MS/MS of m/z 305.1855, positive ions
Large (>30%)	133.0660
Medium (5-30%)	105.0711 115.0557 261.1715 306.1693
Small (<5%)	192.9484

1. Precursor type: [M+H]+
2. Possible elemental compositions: C17H24N2O3 (-1.5 ppm), C10H21FN8O2 (+3.5 ppm), C10H24N8OS (-3.8 ppm), C17H27ClF2 (+4.2 ppm); 15 CHNOPSFCl formulas within 10 ppm
3. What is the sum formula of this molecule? C17H24N2O3
4. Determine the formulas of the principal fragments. 133.0660 C9H9O+; 115.0557 C9H7+; 105.0711 C8H9+
5. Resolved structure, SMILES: CNC(=O)C1(COC)CCCN1Cc1ccc2c(c1)CCO2
6. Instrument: Bruker timsTOF Pro 2
7. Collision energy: stepped 20/40/60 eV
8. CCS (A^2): 173.4
